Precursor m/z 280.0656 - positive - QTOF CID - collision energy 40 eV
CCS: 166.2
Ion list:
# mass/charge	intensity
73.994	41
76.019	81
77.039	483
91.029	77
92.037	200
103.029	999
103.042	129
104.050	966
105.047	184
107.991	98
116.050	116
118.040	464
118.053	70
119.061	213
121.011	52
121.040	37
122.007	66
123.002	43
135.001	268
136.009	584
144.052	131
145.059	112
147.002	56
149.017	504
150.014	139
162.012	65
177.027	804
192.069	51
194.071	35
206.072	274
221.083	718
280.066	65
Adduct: [M+H]+
Neutral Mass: 279.0579
Precursor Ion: C14H10N5S+
Fragments: 136.009 C6H4N2S+; 103.029 C6H3N2+; 77.039 C6H5+
Diagnostic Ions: 77.039 = phenyl
Formula: C14H9N5S
Smiles: c1cccc(-c2nnc(Sc3ccc(C#N)cn3)[nH]2)c1
